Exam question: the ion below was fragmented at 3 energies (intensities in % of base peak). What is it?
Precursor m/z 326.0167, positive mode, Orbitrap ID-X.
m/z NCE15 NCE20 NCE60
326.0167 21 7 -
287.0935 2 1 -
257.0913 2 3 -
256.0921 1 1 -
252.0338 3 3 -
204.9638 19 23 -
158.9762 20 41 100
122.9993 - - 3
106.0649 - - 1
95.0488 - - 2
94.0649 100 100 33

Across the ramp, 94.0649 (C6H8N+) is the base peak at the low end and 158.9762 (C7H5Cl2+) at the high end.
Q: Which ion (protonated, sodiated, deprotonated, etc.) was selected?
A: [M+H]+
Q: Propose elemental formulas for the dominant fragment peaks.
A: 204.9638 C8H7Cl2S+; 158.9762 C7H5Cl2+; 94.0649 C6H8N+
Q: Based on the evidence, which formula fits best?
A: C15H13Cl2NOS
Q: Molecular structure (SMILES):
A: O=C(CSCc1c(Cl)cccc1Cl)Nc1ccccc1
